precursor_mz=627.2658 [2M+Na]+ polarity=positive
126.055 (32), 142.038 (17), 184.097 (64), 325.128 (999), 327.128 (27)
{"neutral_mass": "302.1379", "formula": "C15H18N4O3", "fragments": "325.128 C15H18N4NaO3+; 126.055 C6H8NO2+", "rdbe": "9", "smiles": "CC1COCCN1C(=O)CCc1nc(-c2ccccn2)no1", "instrument": "Bruker timsTOF Pro 2", "collision_energy": "60 eV", "ccs": "234.6"}
